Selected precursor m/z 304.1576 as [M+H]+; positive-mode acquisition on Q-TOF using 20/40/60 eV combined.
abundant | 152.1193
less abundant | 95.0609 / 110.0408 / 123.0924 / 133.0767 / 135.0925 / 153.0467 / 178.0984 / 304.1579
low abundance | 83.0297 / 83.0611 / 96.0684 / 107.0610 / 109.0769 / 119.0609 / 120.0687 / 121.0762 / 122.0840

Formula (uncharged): C15H18FN5O
Output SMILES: c1cc(CNC(=O)N2CCC(c3nccn3C)C2)ncc1F
